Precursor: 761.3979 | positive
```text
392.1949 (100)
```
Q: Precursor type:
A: [2M+Na]+
Q: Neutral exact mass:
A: 369.2052
Q: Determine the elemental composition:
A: C21H27N3O3
Q: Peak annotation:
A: 392.1949 C21H27N3NaO3+
Q: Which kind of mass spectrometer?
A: Bruker timsTOF Pro 2
Q: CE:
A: 60 eV
Q: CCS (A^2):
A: 282.0
